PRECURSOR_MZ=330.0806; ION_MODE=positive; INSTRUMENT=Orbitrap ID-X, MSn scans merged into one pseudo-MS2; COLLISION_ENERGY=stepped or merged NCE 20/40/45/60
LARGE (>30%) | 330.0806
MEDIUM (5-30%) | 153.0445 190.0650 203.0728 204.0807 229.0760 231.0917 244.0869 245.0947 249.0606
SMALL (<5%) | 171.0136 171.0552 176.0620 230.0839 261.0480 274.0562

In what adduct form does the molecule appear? [M+H]+
Formulas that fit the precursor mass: C18H11N5S (-0.6 ppm), C19H17Cl2N (-1.5 ppm), C14H14ClF2N3O2 (-2.8 ppm); 35 CHNOPSFCl formulas within 5 ppm
Assigned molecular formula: C18H11N5S
What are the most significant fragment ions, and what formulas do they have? 204.0807 C15H10N+, 203.0728 C15H9N+
Which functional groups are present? benzene ring, pyridine
Can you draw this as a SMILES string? c1ccc(-c2cc(-c3nn4cnnc4s3)c3ccccc3n2)cc1
Identify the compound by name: 2-phenyl-4-[1,2,4]triazolo[3,4-b][1,3,4]thiadiazol-6-ylquinoline
